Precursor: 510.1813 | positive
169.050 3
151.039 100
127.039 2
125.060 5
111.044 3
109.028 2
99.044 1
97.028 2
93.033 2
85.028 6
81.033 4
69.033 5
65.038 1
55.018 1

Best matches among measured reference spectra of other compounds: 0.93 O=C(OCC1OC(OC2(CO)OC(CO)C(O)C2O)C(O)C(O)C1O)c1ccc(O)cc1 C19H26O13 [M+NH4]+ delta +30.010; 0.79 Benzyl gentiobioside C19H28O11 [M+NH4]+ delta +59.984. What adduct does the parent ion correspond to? [M+NH4]+. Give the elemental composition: C20H28O14. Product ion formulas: 151.039 C8H7O3+, 125.060 C7H9O2+, 85.028 C4H5O2+. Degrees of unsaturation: 7. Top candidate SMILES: COc1cc(C(=O)OCC2OC(OC3(CO)OC(CO)C(O)C3O)C(O)C(O)C2O)ccc1O. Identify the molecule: 6-O-Vanilloylsucrose. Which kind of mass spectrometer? Orbitrap ID-X. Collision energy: 60% (normalized).
